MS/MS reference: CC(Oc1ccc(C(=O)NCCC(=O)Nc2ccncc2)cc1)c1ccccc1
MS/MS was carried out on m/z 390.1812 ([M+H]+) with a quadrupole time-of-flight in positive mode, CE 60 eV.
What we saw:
**large (30-100%)** 95.0608 [C5H7N2+], 121.0292 [C7H5O2+]
**medium (5-30%)** 93.0348 [C6H5O+], 96.0449, 105.0703 [C8H9+]
**small (0-5%)** 78.0344 [C5H4N+], 149.0716 [C8H9N2O+]
Collision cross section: 201.5
